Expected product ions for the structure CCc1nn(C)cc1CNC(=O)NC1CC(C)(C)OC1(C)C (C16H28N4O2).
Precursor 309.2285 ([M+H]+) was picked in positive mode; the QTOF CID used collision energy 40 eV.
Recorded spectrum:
strong (>30%): 123.0924 166.0984
medium (5-30%): 111.0925
weak (<5%): 109.0771 95.0611 83.0608
